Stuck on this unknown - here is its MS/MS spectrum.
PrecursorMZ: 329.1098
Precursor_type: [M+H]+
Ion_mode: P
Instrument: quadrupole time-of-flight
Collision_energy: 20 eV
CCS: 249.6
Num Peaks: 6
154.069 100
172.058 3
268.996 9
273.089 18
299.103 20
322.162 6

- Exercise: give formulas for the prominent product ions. 154.069 C8H12NS+
- Determine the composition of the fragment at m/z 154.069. C8H12NS+
- From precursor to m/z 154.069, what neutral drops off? C5H9N3O2S
- What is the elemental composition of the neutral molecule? C13H20N4O2S2
- What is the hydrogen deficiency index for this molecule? 6
- Structural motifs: sulfonamide, pyrazole, thiazole
- Give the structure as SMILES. s1cc(C)nc1C(C)(CC)NS(=O)(=O)c1cnn(CC)c1
